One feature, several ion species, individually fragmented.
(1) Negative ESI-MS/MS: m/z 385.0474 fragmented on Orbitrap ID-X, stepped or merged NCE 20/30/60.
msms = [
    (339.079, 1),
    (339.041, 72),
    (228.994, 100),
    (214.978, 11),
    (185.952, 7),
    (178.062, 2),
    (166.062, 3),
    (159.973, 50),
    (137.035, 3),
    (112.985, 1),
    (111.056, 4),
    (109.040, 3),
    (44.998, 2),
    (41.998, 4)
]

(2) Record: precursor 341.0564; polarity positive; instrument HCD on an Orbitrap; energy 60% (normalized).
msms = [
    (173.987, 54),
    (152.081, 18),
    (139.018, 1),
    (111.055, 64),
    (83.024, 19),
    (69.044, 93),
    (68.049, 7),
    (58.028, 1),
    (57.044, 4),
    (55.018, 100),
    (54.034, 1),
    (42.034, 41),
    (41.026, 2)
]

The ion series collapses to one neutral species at 340.0492 from 385.0474 as [M+HCOO]-, 340.0491 from 341.0564 as [M+H]+.
- Which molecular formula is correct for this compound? C14H14Cl2N4O2
- Note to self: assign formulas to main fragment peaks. from the [M+H]+ precursor, 173.987 C7H6Cl2N+; 111.055 C5H7N2O+; 69.044 C3H5N2+; 55.018 C3H3O+; 42.034 C2H4N+
- Compound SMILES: Cc1noc(C2CN(CC(=O)Nc3ccc(Cl)c(Cl)c3)C2)n1
